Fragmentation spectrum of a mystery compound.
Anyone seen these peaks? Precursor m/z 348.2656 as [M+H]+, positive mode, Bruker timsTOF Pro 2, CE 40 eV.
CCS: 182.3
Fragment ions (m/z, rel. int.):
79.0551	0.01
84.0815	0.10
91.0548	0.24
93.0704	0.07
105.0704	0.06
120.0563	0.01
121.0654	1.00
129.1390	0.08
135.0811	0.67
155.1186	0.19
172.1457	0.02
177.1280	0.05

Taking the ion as [M+H]+, the neutral mass is 348.2656 - 1.0073 = 347.2583 Da.
Searched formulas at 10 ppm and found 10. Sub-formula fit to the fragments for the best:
C20H33N3O2 +3.0 ppm, 100%
C15H34ClN7 +5.5 ppm, 84%
C15H31F2N7 -7.4 ppm, 87%
C25H33N -8.6 ppm, 19%
C20H33N3O2 was retained as the molecular formula: +3.0 ppm, RDBE 6, best fragment agreement.
Fragment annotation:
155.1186 C8H15N2O+, loss of C12H19NO
129.1390 C7H17N2+, loss of C13H17NO2
121.0654 C8H9O+, loss of C12H25N3O
105.0704 C8H9+, loss of C12H25N3O2
93.0704 C7H9+, loss of C13H25N3O2
91.0548 C7H7+, loss of C13H27N3O2; benzyl/tropylium
84.0815 C5H10N+, loss of C15H24N2O2
The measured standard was 3-[(dimethylamino)methyl]-N-[1-(2-methoxyphenyl)-2,2-dimethylpropyl]pyrrolidine-1-carboxamide (C20H33N3O2), SMILES c1ccc(OC)c(C(NC(=O)N2CCC(CN(C)C)C2)C(C)(C)C)c1.
